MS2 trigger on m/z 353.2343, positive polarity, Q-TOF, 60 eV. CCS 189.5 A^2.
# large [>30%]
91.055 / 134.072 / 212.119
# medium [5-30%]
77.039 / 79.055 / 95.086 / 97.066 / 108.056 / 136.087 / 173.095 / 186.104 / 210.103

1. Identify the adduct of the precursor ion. [M+H]+
2. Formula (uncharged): C21H28N4O
3. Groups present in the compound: secondary amine, benzene ring
4. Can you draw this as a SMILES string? c1(Cc2ccccc2)nnc2n1CC(NC1CCOC3(CCC3)C1)CC2
5. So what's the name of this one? 3-benzyl-N-{5-oxaspiro[3.5]nonan-8-yl}-5H,6H,7H,8H-[1,2,4]triazolo[4,3-a]pyridin-6-amine
